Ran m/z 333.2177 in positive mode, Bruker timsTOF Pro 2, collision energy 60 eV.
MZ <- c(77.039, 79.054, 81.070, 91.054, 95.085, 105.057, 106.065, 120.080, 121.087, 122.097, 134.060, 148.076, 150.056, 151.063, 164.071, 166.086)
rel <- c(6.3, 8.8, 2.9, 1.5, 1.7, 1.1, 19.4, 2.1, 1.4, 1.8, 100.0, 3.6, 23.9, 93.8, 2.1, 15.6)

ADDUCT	[M+H]+
CANDIDATE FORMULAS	C19H28N2O3 (+1.3 ppm), C13H29N6O2P (+4.4 ppm), C14H28F4N2O2 (+5.2 ppm), C12H25FN8O2 (+5.9 ppm); 18 CHNOPSFCl formulas within 10 ppm
FORMULA	C19H28N2O3
PRECURSOR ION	C19H29N2O3+
SMILES	CC1CCCC(NC(=O)COC(=O)c2ccc(N(C)C)cc2)C1C
